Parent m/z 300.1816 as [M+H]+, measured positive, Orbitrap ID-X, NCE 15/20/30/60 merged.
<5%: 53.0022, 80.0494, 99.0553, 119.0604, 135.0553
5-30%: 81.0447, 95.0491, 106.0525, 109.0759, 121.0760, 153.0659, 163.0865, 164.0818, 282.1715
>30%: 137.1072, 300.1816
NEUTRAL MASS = 299.1746
PRECURSOR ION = C16H22N5O+
FRAGMENTS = 163.0865 C9H11N2O+; 137.1072 C8H13N2+; 81.0447 C4H5N2+
FORMULA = C16H21N5O
RDBE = 9
GROUPS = amide; pyrazole
SMILES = CCCc1nccnc1NC(=O)c1cc(C2CC2)nn1CC
